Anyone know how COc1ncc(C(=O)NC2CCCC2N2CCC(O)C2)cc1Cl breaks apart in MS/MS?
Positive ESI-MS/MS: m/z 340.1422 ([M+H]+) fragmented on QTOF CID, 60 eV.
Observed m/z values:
**Major** 142.006 [C6H5ClNO+], 170.001 [C7H5ClNO2+]
**Moderate** 67.054 [C5H7+], 72.984, 114.011 [C5H5ClN+], 126.982 [C5H2ClNO+], 128.975, 144.021 [C6H7ClNO+], 187.027 [C7H8ClN2O2+]
CCS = 184.7
